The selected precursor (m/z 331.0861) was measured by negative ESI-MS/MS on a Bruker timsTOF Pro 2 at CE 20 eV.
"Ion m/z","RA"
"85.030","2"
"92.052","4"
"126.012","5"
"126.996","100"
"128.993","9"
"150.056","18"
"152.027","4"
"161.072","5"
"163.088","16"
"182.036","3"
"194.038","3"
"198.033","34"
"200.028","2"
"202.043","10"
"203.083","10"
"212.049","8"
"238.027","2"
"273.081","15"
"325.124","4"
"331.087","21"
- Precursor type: [M-H]-
- Give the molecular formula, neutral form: C17H17ClN2O3
- Which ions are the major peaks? 273.081 C15H14ClN2O-, 198.033 C9H9ClNO2-, 163.088 C9H11N2O-, 150.056 C8H8NO2-, 126.996 C6H4ClO-
- Identify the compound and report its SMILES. CC(NC(=O)COc1ccc(Cl)cc1)C(=O)Nc1ccccc1
